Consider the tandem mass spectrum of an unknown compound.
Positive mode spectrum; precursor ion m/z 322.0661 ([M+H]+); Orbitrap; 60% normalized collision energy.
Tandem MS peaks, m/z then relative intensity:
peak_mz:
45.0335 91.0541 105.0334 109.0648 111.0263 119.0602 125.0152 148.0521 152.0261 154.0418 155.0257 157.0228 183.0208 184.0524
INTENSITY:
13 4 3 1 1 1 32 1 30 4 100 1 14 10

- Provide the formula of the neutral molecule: C16H16ClNO2S
- Structural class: Organic acids and derivatives > Carboxylic acids and derivatives > Amino acids, peptides, and analogues
- Groups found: ester; methoxy; tertiary amine; benzene ring; thiophene; aryl chloride
- Structure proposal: COC(=O)C(c1ccccc1Cl)N1CCc2ccsc2C1
